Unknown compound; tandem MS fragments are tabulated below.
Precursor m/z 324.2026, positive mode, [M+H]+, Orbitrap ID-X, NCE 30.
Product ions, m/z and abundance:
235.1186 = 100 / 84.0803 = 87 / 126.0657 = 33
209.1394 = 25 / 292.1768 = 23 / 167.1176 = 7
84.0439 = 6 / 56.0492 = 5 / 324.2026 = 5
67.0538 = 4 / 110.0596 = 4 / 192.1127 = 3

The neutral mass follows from [M+H]+ as 324.2026 - 1.0073 = 323.1953 Da.
8 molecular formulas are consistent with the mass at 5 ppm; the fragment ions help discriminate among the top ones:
C15H33NO2S2 +0.2 ppm, 81%
C15H25N5O3 -1.3 ppm, 100%
C10H26ClN9O +1.4 ppm, 76%
C9H26N9O2P +1.9 ppm, 100%
Tie-break: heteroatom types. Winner C15H25N5O3 (-1.3 ppm, RDBE 6); runner-up C9H26N9O2P needs more element kinds.
Here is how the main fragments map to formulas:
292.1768 C14H22N5O2+, loss of methanol (CH4O)
235.1186 C11H15N4O2+, loss of C4H11NO
209.1394 C10H17N4O+, loss of C5H9NO2
126.0657 C5H8N3O+, loss of C10H18N2O2
84.0803 C5H10N+, loss of C10H16N4O3; tetrahydropyridinium (piperidine type)
Explained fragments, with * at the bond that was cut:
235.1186 *C(=O)N1CCC(Nc2nccnc2OC)CC1
209.1394 *N1CCC(Nc2nccnc2OC)CC1
126.0657 *Nc1nccnc1OC
84.0803 *C1CCN(*)CC1
Our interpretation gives N-(3-METHOXYPROPYL)-4-[(3-METHOXYPYRAZIN-2-YL)AMINO]PIPERIDINE-1-CARBOXAMIDE (C15H25N5O3): COCCCNC(=O)N1CCC(Nc2nccnc2OC)CC1
